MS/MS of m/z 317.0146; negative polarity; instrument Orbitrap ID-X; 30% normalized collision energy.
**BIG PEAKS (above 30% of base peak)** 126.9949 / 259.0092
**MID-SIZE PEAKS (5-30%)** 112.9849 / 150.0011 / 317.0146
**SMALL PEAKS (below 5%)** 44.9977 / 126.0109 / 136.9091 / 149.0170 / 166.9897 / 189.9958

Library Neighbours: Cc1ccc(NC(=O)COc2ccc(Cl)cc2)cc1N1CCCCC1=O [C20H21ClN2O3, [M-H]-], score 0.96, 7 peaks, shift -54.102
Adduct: [M-H]-
Candidate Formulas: C9H12F2O8S (-0.7 ppm), C13H7FN4O3S (-1.3 ppm), C7H15ClN4O4S2 (-1.4 ppm), C8H10F3N2O6P (-3.1 ppm), C15H11ClN2O2S (-3.5 ppm); 43 CHNOPSFCl formulas within 5 ppm
Formula: C15H11ClN2O2S
Smiles: O=C(COc1ccc(Cl)cc1)Nc1ccc2ncsc2c1
